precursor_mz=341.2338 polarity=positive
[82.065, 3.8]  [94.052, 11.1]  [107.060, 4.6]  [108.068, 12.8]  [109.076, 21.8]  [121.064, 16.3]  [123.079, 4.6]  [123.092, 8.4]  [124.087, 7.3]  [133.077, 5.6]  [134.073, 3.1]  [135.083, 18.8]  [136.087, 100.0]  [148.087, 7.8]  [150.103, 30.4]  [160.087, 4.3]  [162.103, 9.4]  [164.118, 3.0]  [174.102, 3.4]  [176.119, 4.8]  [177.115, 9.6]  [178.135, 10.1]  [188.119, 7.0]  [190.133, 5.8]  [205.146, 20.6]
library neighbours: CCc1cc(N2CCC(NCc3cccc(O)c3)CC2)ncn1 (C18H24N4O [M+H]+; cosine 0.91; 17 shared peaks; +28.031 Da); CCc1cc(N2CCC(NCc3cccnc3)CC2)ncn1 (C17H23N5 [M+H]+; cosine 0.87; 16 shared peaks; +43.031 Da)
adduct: [M+H]+
formula: C20H28N4O
rdbe: 9
smiles: n1cnc(CC)cc1N1CCC(NCc2ccc(C)c(OC)c2)CC1
instrument: Bruker timsTOF Pro 2
collision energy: 60 eV
ccs: 189.7
